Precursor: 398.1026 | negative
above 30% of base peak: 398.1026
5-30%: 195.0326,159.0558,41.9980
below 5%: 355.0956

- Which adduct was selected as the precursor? [M-H]-
- Exact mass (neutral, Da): 399.1098
- Formula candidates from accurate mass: C10H20ClFN9O3P (-0.1 ppm), C19H18ClN5O3 (+0.1 ppm), C13H19F2N3O9 (+2.4 ppm), C11H21F4N3O6S (+2.9 ppm); 82 CHNOPSFCl formulas within 5 ppm
- What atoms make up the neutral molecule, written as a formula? C19H18ClN5O3
- What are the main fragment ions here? 195.0326 C9H8ClN2O-; 159.0558 C9H7N2O-; 41.9980 CNO-
- Marker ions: 41.9980 = cyanate
- Calculate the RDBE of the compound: 13
- What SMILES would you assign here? NC(=O)N1CCc2cc(NC(=O)c3cc(N4CCNC4=O)ccc3Cl)ccc21
- Which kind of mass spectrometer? Orbitrap ID-X
- Energy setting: NCE 20%
